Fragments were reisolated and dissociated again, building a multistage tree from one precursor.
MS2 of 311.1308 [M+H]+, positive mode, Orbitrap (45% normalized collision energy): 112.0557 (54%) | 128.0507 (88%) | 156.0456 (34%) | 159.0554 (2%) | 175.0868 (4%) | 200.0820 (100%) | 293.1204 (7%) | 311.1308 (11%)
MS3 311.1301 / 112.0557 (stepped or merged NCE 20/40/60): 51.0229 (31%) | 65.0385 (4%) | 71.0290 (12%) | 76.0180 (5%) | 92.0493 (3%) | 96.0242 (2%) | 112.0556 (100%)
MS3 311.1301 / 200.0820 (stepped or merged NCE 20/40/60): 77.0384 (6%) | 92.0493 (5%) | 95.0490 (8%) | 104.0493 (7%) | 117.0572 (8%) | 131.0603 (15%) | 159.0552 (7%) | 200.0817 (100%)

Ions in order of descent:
C17H16FN4O+, minus C11H9N3O gives C6H7FN+
C17H16FN4O+, minus C6H6FN gives C11H10N3O+
Formula: C17H15FN4O
Smiles: Cc1cc(NC(=O)c2ccc(F)c(C)n2)n(-c2ccccc2)n1
